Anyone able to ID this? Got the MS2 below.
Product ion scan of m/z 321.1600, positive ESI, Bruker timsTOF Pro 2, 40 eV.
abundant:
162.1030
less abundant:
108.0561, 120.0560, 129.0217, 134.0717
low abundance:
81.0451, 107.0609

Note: [M+H]+ assumed; M = 321.1600 - 1.0073 = 320.1527 Da.
Accurate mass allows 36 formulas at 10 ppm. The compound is C15H21ClN6 (+3.4 ppm, 8 rings plus double bonds).
How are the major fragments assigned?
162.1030 C9H12N3+, loss of C6H10ClN3
134.0717 C7H8N3+, loss of C8H14ClN3
129.0217 C5H6ClN2+, loss of C10H16N4
120.0560 C6H6N3+, loss of C9H16ClN3
108.0561 C5H6N3+, loss of C10H16ClN3
Identification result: N-[(4-chloro-1-methyl-1H-pyrazol-3-yl)methyl]-N-methyl-1-(pyridazin-3-yl)piperidin-3-amine (C15H21ClN6) with SMILES CN(Cc1nn(C)cc1Cl)C1CCCN(c2cccnn2)C1.
Heads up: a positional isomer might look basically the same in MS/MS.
